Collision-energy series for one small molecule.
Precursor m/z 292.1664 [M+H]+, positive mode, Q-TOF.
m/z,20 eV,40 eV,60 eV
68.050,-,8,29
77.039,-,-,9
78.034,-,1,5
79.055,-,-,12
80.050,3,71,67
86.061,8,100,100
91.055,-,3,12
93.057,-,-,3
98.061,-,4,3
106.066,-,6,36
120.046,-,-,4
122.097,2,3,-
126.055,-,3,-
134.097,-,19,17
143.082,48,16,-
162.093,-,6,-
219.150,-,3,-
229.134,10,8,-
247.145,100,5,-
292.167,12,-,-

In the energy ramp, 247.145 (C14H19N2O2+) starts as the base peak and 86.061 (C4H8NO+) ends as it.
- Major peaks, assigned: 247.145 C14H19N2O2+; 229.134 C14H17N2O+; 143.082 C6H11N2O2+; 134.097 C9H12N+; 106.066 C7H8N+; 91.055 C7H7+; 86.061 C4H8NO+; 80.050 C5H6N+
- Elemental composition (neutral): C15H21N3O3
- Top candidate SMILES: C(N)(=O)C1CC(O)CN1CC(=O)N(CC)c1ccccc1
